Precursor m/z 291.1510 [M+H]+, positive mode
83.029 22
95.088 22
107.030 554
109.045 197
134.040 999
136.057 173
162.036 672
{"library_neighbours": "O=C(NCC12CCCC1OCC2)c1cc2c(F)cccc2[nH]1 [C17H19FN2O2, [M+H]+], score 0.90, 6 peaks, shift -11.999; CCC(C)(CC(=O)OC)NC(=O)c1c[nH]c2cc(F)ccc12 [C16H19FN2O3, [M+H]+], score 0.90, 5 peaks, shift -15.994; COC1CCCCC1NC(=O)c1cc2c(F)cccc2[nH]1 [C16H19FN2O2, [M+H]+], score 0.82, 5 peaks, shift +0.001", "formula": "C16H19FN2O2", "groups": "amide, benzene ring, indole, aryl fluoride", "smiles": "Fc1ccc2c(C(=O)NC3CCOC(C)(C)C3)c[nH]c2c1", "instrument": "Bruker timsTOF Pro 2", "collision_energy": "60 eV", "ccs": "166.7"}
